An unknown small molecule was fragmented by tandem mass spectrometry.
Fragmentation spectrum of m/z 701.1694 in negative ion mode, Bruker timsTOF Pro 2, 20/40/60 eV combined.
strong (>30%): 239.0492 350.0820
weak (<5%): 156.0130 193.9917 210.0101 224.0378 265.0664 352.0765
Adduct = [2M-H]-
Formula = C15H17N3O5S
Smiles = CN1C(=O)CC(NS(=O)(=O)c2cccc(C(=O)NC3CC3)c2)C1=O
